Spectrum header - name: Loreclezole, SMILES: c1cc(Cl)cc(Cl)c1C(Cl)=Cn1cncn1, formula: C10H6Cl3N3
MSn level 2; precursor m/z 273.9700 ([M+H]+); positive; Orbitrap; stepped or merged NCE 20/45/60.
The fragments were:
STRONG, over 30%	169.9687 [C8H4Cl2+], 273.9712 [C10H7Cl3N3+]
MEDIUM, 5 to 30%	70.0398 [C2H4N3+], 195.9491, 204.9379 [C8H4Cl3+]
